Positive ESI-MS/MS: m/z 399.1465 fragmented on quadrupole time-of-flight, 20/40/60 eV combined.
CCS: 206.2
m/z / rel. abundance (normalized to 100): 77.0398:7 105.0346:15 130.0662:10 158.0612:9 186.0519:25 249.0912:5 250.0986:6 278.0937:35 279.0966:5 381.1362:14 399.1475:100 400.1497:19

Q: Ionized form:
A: [M+H]+
Q: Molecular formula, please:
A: C23H18N4O3
Q: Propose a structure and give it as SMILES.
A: Cc1ccc(-c2ocnc2C(=O)Nc2ccc(NC(=O)c3ccccc3)nc2)cc1
